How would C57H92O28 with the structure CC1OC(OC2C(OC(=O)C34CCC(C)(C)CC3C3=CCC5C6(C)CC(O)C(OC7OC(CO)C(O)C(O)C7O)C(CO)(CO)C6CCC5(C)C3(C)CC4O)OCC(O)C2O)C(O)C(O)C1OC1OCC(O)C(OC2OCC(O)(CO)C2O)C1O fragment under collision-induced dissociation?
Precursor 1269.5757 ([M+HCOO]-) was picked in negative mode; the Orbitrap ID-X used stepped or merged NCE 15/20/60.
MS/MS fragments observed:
intense (30-100%) at m/z 391.299,143.035 [C6H7O4-],113.024 [C5H5O3-],101.024 [C4H5O3-],89.024 [C3H5O3-],85.029 [C4H5O2-],73.029 [C3H5O2-],71.013 [C3H3O2-].
moderate (5-30%) at m/z 1223.570 [C57H91O28-],131.035 [C5H7O4-],115.040 [C5H7O3-],87.008 [C3H3O3-].
